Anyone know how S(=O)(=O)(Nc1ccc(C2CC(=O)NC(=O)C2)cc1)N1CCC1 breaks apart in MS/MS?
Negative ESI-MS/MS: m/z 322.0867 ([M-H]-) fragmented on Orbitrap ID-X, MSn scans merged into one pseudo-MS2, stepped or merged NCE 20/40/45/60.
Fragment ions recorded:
BIG PEAKS (>30%) | 116.0506 [C8H6N-]	117.0584 [C8H7N-]	118.0663 [C8H8N-]	202.0742 [C11H10N2O2-]	322.0860 [C14H16N3O4S-]
MID-SIZE PEAKS (5-30%) | 41.9984 [CNO-]	90.0349 [C6H4N-]	159.0563 [C9H7N2O-]	160.0641 [C9H8N2O-]	161.0719 [C9H9N2O-]	201.0667 [C11H9N2O2-]	203.0821 [C11H11N2O2-]
